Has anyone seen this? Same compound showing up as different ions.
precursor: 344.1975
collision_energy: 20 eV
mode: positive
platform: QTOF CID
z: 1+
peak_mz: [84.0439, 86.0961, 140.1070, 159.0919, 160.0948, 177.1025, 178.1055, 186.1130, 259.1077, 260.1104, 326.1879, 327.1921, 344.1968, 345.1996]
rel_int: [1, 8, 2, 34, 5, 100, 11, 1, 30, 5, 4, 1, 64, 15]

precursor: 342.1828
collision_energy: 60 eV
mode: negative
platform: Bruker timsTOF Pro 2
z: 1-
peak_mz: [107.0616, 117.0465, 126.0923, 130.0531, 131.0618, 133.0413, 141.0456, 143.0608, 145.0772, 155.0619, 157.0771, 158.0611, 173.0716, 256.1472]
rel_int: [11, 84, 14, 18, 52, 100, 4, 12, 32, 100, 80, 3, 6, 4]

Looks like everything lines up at 343.1902 from 344.1975 as [M+H]+; 343.1901 from 342.1828 as [M-H]- neutral.
Q: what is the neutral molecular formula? C19H25N3O3. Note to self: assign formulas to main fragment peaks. from the [M-H]- precursor, 157.0771 C10H9N2-, 155.0619 C10H7N2-, 133.0413 C7H5N2O-, 131.0618 C8H7N2-, 117.0465 C7H5N2-. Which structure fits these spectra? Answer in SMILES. CC(C)CN1CC(C(=O)Nc2ccccc2N2CCCC2=O)CC1=O. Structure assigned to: 1-(2-methylpropyl)-5-oxo-N-[2-(2-oxopyrrolidin-1-yl)phenyl]pyrrolidine-3-carboxamide.
